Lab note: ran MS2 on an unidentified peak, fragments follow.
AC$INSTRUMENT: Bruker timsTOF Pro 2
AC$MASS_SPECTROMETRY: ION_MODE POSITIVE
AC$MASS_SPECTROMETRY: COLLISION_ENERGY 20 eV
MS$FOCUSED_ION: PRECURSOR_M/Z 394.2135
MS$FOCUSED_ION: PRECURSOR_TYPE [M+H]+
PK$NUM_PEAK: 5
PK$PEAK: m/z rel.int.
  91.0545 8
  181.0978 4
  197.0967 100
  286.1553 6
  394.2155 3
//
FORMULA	C23H27N3O3
SMILES	C1CN(C(=O)NC(c2ccccc2)c2ccccc2OC)CCC12CNC(=O)C2
